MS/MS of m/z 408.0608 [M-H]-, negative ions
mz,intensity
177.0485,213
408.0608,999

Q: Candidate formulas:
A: C18H20ClN3O2S2 (-1.1 ppm), C18H11F4N3O4 (-1.2 ppm), C9H13F5N7O4P (-1.5 ppm), C12H25Cl2N3O4S2 (+4.2 ppm); 109 CHNOPSFCl formulas within 5 ppm
Q: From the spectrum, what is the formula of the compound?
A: C18H20ClN3O2S2
Q: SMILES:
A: Cc1nn(CCNS(=O)(=O)c2cccc(Cl)c2C)c(C)c1-c1ccsc1
Q: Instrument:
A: Orbitrap ID-X
Q: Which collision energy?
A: 20% (normalized)
